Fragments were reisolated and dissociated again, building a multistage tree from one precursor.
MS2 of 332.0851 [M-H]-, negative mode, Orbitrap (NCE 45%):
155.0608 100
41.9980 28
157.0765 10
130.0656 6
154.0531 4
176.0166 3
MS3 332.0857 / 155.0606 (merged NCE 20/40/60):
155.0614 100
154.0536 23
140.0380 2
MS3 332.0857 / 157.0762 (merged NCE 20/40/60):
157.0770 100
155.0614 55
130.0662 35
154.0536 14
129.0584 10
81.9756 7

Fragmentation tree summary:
C19H14N3OS-, minus C9H7NOS gives C10H7N2-
C19H14N3OS-, minus C9H5NOS gives C10H9N2-
Molecular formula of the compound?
C19H15N3OS
Deduced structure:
Cc1[nH]c2ccccc2c1C=NNC(=O)c1csc2ccccc12
Give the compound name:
N'-[(2-methyl-1H-indol-3-yl)methylene]-1-benzothiophene-3-carbohydrazide
